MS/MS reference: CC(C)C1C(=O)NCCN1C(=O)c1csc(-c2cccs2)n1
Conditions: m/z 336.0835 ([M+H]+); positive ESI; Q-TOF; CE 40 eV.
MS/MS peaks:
low (up to 5%): 98.097 236.032
mid (5 to 30%): 122.007 165.979 239.012
high (over 30%): 193.974 237.016 192.990
